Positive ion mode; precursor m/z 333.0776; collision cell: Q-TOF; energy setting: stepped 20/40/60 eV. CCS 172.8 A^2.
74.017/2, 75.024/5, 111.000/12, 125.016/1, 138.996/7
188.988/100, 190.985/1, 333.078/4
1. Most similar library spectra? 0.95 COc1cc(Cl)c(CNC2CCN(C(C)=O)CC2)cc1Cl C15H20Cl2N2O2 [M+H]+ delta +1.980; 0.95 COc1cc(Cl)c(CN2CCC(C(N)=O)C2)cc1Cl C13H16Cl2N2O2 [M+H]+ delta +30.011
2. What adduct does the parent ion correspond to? [M+H]+
3. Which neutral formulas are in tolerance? C10H19ClFN2O5P (-0.3 ppm), C21H8N4O (+1.5 ppm), C14H18Cl2N2O3 (+2.6 ppm), C11H14F5N2O2P (-3.0 ppm), C11H14FN4O5P (+5.2 ppm); 94 CHNOPSFCl formulas within 10 ppm
4. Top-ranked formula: C14H18Cl2N2O3
5. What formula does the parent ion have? C14H19Cl2N2O3+
6. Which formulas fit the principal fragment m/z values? 188.988 C8H7Cl2O+, 138.996 C7H4ClO+, 111.000 C6H4Cl+
7. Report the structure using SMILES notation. COc1cc(Cl)c(CN2CCOC(C)C2C(N)=O)cc1Cl
